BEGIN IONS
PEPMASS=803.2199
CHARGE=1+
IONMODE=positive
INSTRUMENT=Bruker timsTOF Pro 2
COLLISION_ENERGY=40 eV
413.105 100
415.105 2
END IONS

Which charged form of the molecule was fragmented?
[2M+Na]+
Theoretical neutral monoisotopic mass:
390.1150
Molecular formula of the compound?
C21H18N4O2S
